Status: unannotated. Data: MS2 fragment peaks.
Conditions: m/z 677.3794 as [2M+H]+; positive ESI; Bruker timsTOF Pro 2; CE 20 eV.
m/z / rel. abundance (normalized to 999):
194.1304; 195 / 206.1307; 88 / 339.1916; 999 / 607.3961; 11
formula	C18H22N6O
smiles	Cc1nc(NCC2CCC(=O)N(C)C2c2cnn(C)c2)ccc1C#N
